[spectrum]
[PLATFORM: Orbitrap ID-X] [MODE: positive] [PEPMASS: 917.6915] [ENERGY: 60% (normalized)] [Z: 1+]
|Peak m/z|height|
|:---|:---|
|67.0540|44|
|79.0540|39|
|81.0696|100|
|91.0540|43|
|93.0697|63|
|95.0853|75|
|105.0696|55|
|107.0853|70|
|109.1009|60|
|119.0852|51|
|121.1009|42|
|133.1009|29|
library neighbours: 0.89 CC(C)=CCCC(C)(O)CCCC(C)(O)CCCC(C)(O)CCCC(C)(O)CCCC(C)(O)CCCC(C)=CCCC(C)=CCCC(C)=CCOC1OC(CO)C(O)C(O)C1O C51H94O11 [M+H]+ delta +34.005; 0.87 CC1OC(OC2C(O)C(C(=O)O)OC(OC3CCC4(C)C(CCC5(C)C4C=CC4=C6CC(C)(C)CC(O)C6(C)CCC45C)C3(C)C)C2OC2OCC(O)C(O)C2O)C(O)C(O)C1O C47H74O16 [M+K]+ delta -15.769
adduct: [M+H]+
formula: C51H96O13
precursor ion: C51H97O13+
fragments: 121.1009 C9H13+, 109.1009 C8H13+, 107.0853 C8H11+, 81.0696 C6H9+, 67.0540 C5H7+
class: Polyterpenoids
smiles: CC(C)=CCCC(C)(O)CCCC(C)(O)CCCC(C)(O)CCCC(C)(O)CCCC(C)(O)CCCC(C)(O)C(O)CCC(C)=CCCC(C)=CCOC1OC(CO)C(O)C(O)C1O
